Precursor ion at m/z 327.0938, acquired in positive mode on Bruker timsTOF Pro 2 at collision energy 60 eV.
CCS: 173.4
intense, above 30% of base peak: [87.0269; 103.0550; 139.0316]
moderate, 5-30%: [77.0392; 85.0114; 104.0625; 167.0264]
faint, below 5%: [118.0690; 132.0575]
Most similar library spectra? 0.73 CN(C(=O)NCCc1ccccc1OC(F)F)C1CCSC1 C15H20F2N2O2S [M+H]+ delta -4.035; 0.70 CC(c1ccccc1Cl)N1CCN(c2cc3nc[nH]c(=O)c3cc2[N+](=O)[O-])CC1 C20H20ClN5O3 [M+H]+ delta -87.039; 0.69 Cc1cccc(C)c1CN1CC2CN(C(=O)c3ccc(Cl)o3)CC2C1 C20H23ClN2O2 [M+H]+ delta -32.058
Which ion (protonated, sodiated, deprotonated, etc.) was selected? [M+H]+
What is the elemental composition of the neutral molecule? C15H19ClN2O2S
Signature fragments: 77.0392 = phenyl
Double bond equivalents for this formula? 7
Which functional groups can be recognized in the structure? urea; thioether; benzene ring; aryl chloride
What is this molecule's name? 1-[(5-chloro-2,3-dihydro-1-benzofuran-7-yl)methyl]-3-methyl-3-(thiolan-3-yl)urea
Which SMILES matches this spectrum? CN(C(=O)NCc1cc(Cl)cc2c1OCC2)C1CCSC1
